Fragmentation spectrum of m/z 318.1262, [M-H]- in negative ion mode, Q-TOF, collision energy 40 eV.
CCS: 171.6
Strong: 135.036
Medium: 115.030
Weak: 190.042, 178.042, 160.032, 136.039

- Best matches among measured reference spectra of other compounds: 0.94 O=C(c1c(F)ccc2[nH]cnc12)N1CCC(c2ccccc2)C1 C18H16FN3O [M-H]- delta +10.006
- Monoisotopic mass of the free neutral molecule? 319.1332
- Molecular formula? C16H18FN3O3
- Major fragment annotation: 135.036 C7H4FN2-; 115.030 C7H3N2-
- Substructure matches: ester; amide; benzene ring; piperidine; imidazole; aryl fluoride
- Best-matching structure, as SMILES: CCOC(=O)C1CCCN(C(=O)c2c(F)ccc3[nH]cnc23)C1
- Compound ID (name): ethyl (3R)-1-(5-fluoro-1H-1,3-benzodiazole-4-carbonyl)piperidine-3-carboxylate
